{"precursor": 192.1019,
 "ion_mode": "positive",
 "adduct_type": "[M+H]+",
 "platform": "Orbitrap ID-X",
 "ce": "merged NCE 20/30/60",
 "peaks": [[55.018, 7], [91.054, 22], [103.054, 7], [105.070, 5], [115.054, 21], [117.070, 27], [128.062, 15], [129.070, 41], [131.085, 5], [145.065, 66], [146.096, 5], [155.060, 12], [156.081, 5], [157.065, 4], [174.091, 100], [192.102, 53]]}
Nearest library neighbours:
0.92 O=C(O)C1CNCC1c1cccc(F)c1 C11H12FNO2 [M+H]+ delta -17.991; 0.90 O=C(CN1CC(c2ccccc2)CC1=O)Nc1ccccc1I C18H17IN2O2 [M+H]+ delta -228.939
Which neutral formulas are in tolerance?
C11H13NO2 (0.0 ppm), C6H14ClN5 (+4.5 ppm)
Formula:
C11H13NO2
Characteristic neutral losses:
H2O (water) to 174.091
Substructure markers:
91.054 = benzyl/tropylium
Enter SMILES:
O=C(O)C1CNCC1c1ccccc1
